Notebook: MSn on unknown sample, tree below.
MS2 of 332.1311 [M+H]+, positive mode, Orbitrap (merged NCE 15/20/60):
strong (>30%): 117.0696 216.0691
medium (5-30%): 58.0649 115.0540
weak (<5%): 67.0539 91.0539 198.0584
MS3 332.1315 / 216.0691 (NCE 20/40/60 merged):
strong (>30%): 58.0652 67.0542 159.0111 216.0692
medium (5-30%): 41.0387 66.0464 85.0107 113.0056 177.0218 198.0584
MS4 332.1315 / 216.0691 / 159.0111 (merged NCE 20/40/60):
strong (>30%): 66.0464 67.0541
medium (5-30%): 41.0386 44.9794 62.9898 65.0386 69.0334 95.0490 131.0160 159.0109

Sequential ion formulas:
C18H22NO3S+, minus C9H8 gives C9H14NO3S+, minus C3H7N gives C6H7O3S+
Formula: C18H21NO3S
Smiles: C1(N(CC=C)C(=O)CC2C=CS(=O)(=O)C2)CCc2ccccc21
